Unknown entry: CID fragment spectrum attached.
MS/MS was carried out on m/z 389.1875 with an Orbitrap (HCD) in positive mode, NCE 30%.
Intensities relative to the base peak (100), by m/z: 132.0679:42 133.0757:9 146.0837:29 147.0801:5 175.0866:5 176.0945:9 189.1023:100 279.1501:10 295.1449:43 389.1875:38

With [M+H]+ as the ion type, we get M = 389.1875 - 1.0073 = 388.1802.
Searched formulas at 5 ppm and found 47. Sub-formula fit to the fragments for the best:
C21H25FN2O4 +1.0 ppm, 100%
C18H26F2N2O5 -1.9 ppm, 100%
C17H24N8OS +2.2 ppm, 100%
C24H24N2O3 +3.9 ppm, 100%
Tie-break: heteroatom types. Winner C24H24N2O3 (+3.9 ppm, RDBE 14); runner-up C21H25FN2O4 needs more element kinds.
Taking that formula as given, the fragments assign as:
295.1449 C18H19N2O2+, loss of C6H6O
279.1501 C18H19N2O+, loss of C6H6O2
189.1023 C11H13N2O+, loss of C13H12O2
176.0945 C10H12N2O+, loss of C14H13O2
175.0866 C10H11N2O+, loss of C14H14O2
147.0801 C10H11O+, loss of C14H14N2O2
146.0837 C9H10N2+, loss of C15H15O3
133.0757 C8H9N2+, loss of C16H16O3
132.0679 C8H8N2+, loss of C16H17O3
Fragment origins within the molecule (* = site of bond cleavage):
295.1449 *Cc1nc2ccccc2n1CC(O)COc1ccc(C)cc1
279.1501 *Cc1nc2ccccc2n1CC(*)COc1ccc(C)cc1
189.1023 *Cc1nc2ccccc2n1CC(O)C*
147.0801 *CC(*)COc1ccc(C)cc1
Spectrum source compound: c1cc(OCC(O)Cn2c(COc3ccccc3)nc3ccccc32)ccc1C, C24H24N2O3.
